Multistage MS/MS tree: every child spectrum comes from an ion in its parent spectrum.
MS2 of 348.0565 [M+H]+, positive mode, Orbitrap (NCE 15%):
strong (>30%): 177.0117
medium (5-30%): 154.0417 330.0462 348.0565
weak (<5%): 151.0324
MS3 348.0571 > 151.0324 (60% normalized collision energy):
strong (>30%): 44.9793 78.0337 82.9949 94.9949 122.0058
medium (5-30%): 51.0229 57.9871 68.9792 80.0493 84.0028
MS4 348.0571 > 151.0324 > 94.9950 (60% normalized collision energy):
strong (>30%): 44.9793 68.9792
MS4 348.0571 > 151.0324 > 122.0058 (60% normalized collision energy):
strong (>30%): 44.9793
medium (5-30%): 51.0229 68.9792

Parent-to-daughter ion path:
C16H15ClN3O2S+ -(C9H8ClNO2)-> C7H7N2S+ -(C2H4N2)-> C5H3S+
C16H15ClN3O2S+ -(C9H8ClNO2)-> C7H7N2S+ -(CH3N)-> C6H4NS+
formula	C16H14ClN3O2S
smiles	O=C(NCC(O)c1cccc(Cl)c1)c1cn[nH]c1-c1ccsc1
